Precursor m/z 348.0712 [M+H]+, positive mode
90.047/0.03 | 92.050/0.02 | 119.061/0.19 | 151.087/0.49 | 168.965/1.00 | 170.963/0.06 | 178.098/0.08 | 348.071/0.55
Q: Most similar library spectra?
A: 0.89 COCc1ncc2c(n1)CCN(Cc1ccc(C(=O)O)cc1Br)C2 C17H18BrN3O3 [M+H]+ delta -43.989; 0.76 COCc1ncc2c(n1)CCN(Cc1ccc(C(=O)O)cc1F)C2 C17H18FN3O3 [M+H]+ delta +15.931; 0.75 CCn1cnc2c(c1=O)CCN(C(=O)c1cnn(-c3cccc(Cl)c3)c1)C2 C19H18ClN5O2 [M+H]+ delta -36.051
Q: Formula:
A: C16H18BrN3O
Q: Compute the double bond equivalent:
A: 9
Q: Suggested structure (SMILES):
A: COCc1ncc2c(n1)CCN(Cc1ccccc1Br)C2
Q: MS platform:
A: Bruker timsTOF Pro 2
Q: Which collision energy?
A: stepped 20/40 eV
Q: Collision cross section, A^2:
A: 175.9
